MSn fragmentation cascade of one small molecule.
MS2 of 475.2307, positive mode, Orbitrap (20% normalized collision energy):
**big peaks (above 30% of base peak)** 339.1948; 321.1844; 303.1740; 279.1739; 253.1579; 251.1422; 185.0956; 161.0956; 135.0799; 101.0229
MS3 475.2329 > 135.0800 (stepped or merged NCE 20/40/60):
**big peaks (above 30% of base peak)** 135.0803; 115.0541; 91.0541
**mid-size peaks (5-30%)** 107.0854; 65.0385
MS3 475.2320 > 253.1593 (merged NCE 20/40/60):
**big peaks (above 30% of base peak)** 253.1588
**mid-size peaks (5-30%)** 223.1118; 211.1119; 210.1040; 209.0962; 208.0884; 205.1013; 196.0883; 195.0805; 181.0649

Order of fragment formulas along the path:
C26H35O8+ -(C17H24O7)-> C9H11O+
C26H35O8+ -(C8H14O7)-> C18H21O+
{"adduct": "[M+H]+", "formula": "C26H34O8", "smiles": "CC1CC2C(C(O)CC3(C)C2CCC3(O)C(=O)COC(=O)CCC(=O)O)C2(C)C=CC(=O)C=C12", "name": "Methylprednisolone hemisuccinate"}
